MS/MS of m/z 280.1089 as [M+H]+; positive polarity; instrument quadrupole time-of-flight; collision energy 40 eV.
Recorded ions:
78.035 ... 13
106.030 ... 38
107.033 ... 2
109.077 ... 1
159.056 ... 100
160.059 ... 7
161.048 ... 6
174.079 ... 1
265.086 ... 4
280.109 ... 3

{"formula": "C16H13N3O2", "smiles": "COc1ccc(NC(=O)c2cccnc2)c2cccnc12", "name": "N-(8-methoxyquinolin-5-yl)pyridine-3-carboxamide"}
